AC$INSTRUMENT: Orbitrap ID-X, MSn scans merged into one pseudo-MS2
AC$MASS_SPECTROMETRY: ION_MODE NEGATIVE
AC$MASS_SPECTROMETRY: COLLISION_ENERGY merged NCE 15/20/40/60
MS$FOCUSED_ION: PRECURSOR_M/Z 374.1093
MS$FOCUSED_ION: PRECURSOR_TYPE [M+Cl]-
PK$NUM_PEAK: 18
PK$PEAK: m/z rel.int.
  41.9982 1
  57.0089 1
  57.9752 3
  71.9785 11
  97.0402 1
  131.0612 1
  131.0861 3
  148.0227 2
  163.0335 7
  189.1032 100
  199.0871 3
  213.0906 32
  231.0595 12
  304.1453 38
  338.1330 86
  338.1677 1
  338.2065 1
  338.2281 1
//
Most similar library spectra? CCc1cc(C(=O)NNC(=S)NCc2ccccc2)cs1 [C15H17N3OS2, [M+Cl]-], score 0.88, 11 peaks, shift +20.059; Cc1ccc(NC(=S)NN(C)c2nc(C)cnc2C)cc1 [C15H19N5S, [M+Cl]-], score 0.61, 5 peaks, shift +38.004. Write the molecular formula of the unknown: C19H21N3OS. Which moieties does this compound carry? amide; benzene ring. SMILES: C1(c2ccc(C)cc2)CC1C(=O)NNC(=S)NCc1ccccc1.
